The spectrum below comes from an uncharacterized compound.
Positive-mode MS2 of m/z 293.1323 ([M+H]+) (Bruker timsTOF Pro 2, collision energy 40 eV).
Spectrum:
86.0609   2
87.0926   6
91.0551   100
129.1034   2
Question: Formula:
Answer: C15H20N2O2S
Question: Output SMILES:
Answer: CC(=O)N1CCN(C(=O)CSCc2ccccc2)CC1
Question: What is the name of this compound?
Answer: 1-(4-acetylpiperazin-1-yl)-2-(benzylsulfanyl)ethan-1-one
